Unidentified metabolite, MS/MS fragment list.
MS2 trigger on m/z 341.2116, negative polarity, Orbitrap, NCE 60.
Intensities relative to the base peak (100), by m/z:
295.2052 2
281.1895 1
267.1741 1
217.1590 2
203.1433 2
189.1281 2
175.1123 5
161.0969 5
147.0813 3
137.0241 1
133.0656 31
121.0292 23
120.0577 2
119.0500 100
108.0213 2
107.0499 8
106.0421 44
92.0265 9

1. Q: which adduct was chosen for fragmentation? [M-H]-
2. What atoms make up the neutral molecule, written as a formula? C22H30O3
3. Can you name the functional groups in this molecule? carboxylic acid, phenol, benzene ring, long alkyl chain
4. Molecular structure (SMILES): C(=CCCCCCCCc1cccc(O)c1C(=O)O)CC=CCC=C
5. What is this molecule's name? 2-Hydroxy-6-pentadeca-8,11,14-trienylbenzoic acid
